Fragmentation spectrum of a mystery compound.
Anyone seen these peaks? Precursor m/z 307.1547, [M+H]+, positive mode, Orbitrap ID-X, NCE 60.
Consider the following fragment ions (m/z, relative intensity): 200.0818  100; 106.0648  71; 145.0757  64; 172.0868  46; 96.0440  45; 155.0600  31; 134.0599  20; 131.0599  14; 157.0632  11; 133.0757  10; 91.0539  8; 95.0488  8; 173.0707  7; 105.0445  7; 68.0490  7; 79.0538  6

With [M+H]+ as the ion type, we get M = 307.1547 - 1.0073 = 306.1474.
13 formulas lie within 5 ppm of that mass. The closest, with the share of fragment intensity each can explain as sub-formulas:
C8H16F2N10O -0.8 ppm, 97%
C18H18N4O -2.1 ppm, 100%
C11H15FN10 +3.0 ppm, 60%
Since C18H18N4O explains more fragment intensity than any rival, it was chosen (-2.1 ppm, RDBE 12).
Interpreting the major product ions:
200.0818 C11H10N3O+, loss of C7H9N
172.0868 C10H10N3+, loss of C8H9NO
155.0600 C10H7N2+, loss of C8H12N2O
134.0599 C8H8NO+, loss of C10H11N3
106.0648 C7H8N+, loss of C11H11N3O
Rough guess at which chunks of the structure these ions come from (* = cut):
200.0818 *C(=O)c1cnn(-c2ccccn2)c1CC
172.0868 *c1cnn(-c2ccccn2)c1CC
134.0599 *C(=O)N(C)c1ccccc1
106.0648 *N(C)c1ccccc1
The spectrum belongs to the C18H18N4O compound CCc1c(C(=O)N(C)c2ccccc2)cnn1-c1ccccn1.
